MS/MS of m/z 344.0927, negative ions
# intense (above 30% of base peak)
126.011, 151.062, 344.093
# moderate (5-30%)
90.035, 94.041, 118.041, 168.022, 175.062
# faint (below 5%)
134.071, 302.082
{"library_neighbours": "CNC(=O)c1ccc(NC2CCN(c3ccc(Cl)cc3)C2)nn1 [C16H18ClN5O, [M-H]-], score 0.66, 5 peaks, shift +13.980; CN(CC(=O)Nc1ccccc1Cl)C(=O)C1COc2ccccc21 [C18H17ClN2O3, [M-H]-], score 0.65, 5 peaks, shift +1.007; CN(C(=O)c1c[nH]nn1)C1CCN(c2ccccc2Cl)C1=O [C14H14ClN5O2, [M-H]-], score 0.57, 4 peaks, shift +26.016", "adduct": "[M-H]-", "formula": "C16H16ClN5O2", "fragments": "151.062 C6H7N4O-; 126.011 C6H5ClN-; 94.041 C4H4N3-", "smiles": "CNC(=O)c1ccc(NC2CC(=O)N(c3ccccc3Cl)C2)nn1", "name": "6-{[1-(2-chlorophenyl)-5-oxopyrrolidin-3-yl]amino}-N-methylpyridazine-3-carboxamide", "instrument": "Bruker timsTOF Pro 2", "collision_energy": "20/40/60 eV combined", "ccs": "187.1"}
